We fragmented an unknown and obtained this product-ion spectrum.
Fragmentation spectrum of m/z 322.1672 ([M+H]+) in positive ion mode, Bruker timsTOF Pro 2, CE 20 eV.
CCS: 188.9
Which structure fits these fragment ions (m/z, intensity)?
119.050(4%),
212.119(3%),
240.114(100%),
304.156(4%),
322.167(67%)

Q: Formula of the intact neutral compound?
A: C18H19N5O
Q: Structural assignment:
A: Cc1cnn(Cc2ccc(C(=O)Nc3cc4n(n3)CCC4)cc2)c1
